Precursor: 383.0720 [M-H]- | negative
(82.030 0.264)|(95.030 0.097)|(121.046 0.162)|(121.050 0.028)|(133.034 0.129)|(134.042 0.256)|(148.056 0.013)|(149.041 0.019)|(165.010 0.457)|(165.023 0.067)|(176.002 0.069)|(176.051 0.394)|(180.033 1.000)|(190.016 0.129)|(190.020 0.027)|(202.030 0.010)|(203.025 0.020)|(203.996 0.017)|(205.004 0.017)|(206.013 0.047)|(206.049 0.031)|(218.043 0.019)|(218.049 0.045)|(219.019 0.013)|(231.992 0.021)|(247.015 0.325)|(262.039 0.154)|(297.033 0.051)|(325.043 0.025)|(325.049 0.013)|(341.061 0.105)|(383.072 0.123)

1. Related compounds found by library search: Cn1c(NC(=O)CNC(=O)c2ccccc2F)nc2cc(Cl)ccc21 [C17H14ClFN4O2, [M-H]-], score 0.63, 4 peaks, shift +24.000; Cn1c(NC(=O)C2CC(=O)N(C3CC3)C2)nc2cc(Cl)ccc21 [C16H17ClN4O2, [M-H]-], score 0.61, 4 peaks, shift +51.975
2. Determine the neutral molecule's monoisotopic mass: 384.0789
3. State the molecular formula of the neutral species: C19H14ClFN4O2
4. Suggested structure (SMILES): Cc1onc(-c2ccc(F)cc2)c1C(=O)Nc1nc2cc(Cl)ccc2n1C
5. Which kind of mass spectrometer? Bruker timsTOF Pro 2
6. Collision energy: 40 eV
7. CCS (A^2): 189.1
